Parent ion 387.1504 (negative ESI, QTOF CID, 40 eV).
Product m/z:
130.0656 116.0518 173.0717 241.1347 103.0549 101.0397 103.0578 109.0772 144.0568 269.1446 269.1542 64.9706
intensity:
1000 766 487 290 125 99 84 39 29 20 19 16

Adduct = [M-H]-
Candidate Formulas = C19H24N4O3S (+2.0 ppm), C19H27ClF2N2S (+6.5 ppm), C19H27F2O4P (-9.9 ppm), C14H22ClFN8O2 (+9.9 ppm); 112 CHNOPSFCl formulas within 10 ppm
Formula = C19H24N4O3S
Precursor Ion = C19H23N4O3S-
Groups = amide; sulfone; benzene ring
Name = N-cyclopentyl-N-(1,1-dioxo-1lambda6-thiolan-3-yl)-2-(4-phenyl-1H-1,2,3-triazol-1-yl)acetamide
Smiles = O=C(Cn1cc(-c2ccccc2)nn1)N(C1CCCC1)C1CCS(=O)(=O)C1
